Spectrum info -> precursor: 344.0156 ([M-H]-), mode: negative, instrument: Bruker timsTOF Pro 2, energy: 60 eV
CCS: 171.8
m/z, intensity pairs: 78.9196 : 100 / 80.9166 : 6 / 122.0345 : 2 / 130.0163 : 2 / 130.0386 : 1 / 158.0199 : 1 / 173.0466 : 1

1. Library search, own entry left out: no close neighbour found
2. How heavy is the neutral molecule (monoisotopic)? 345.0225
3. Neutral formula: C14H12BrN5O
4. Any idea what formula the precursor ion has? C14H11BrN5O-
5. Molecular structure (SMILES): Cc1nc2ccc(NC(=O)c3cncc(Br)c3C)cn2n1
